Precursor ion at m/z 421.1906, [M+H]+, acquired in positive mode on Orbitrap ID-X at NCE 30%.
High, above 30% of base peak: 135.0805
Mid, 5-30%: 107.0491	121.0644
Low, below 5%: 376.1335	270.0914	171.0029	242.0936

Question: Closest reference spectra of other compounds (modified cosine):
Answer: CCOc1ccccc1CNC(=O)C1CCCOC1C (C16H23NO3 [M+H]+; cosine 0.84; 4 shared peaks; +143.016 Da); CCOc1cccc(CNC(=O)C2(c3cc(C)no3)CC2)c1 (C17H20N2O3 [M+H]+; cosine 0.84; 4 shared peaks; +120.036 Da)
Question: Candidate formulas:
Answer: C20H28N4O4S (+0.5 ppm), C13H28N10O2S2 (-1.2 ppm), C19H30ClFN2O5 (+1.4 ppm); 73 CHNOPSFCl formulas within 5 ppm
Question: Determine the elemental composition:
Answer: C20H28N4O4S
Question: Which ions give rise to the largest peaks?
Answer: 376.1335 C18H22N3O4S+, 135.0805 C9H11O+, 121.0644 C8H9O+, 107.0491 C7H7O+
Question: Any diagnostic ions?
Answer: 107.0491 = hydroxybenzyl
Question: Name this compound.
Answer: N-[(4-ETHOXYPHENYL)METHYL]-1-[(1-ETHYL-1H-IMIDAZOL-4-YL)SULFONYL]PIPERIDINE-4-CARBOXAMIDE
Question: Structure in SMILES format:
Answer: CCOc1ccc(CNC(=O)C2CCN(S(=O)(=O)c3cn(CC)cn3)CC2)cc1
